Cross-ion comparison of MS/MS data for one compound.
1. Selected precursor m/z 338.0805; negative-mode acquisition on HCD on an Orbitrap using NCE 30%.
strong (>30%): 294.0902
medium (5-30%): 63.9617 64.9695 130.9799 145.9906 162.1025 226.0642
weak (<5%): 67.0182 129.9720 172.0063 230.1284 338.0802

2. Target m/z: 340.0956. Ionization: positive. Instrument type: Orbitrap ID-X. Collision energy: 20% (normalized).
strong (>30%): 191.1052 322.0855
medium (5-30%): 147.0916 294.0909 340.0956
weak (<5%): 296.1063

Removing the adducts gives 339.0878 from 338.0805 as [M-H]-; 339.0883 from 340.0956 as [M+H]+.
{"formula": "C14H17N3O5S", "fragments": "from the [M+H]+ precursor, 322.0855 C14H16N3O4S+, 294.0909 C13H16N3O3S+, 191.1052 C10H13N3O+, 147.0916 C9H11N2+", "smiles": "Cn1cc(C(=O)O)c(C2CCCN(S(=O)(=O)c3ccoc3)C2)n1"}
